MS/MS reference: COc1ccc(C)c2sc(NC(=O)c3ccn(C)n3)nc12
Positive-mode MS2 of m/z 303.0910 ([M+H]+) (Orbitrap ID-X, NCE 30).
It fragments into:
[109.0394, 100]|[127.0499, 58]|[196.0426, 3]|[285.0807, 6]|[303.0912, 38]
